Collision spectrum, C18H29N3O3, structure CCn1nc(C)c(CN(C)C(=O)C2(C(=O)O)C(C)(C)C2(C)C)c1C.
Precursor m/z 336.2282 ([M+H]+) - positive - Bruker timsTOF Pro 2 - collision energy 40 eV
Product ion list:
+++ over 30%: m/z 137.1080 [C8H13N2+]
++ 5 to 30%: m/z 109.0766 [C6H9N2+],168.1502 [C9H18N3+]
+ up to 5%: m/z 97.1013 [C7H13+]
